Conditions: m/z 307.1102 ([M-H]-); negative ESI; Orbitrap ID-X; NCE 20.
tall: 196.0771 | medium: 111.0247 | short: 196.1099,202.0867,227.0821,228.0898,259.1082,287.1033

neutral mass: 308.1172
candidate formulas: C15H23ClF2S (-0.7 ppm), C15H17FN2O4 (+0.8 ppm), C9H21N6O2PS (-3.1 ppm); 22 CHNOPSFCl formulas within 5 ppm
formula: C15H17FN2O4
fragments: 287.1033 C15H15N2O4-, 228.0898 C13H12N2O2-, 111.0247 C6H4FO-
smiles: CCCN(C(=O)c1c(O)cccc1F)C1CC(=O)N(C)C1=O
